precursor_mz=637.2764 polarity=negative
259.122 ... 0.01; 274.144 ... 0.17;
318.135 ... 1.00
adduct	[2M-H]-
formula	C17H21NO5
smiles	COc1cc(C(=O)O)ccc1CCNC(=O)C1CC2CCC1O2
instrument	Bruker timsTOF Pro 2
collision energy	40 eV
ccs	254.7
